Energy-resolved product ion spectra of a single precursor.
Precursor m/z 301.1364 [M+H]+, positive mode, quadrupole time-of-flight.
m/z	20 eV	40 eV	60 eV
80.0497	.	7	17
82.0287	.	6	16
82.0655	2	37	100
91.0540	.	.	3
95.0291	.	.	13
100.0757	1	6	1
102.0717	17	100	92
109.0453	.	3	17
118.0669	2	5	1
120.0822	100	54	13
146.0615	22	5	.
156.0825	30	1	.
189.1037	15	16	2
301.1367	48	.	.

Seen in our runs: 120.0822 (C5H11FNO+) tops the low-energy scan, 82.0655 (C5H8N+) tops the high-energy scan.
{"fragments": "189.1037 C8H14FN2O2+, 146.0615 C6H9FNO2+, 120.0822 C5H11FNO+, 109.0453 C7H6F+, 102.0717 C5H9FN+, 95.0291 C6H4F+, 82.0655 C5H8N+, 82.0287 C4H4NO+", "formula": "C14H18F2N2O3", "smiles": "O=C(NCCOc1cccc(F)c1)N1CC(F)CC1CO", "name": "4-fluoro-N-[2-(3-fluorophenoxy)ethyl]-2-(hydroxymethyl)pyrrolidine-1-carboxamide"}
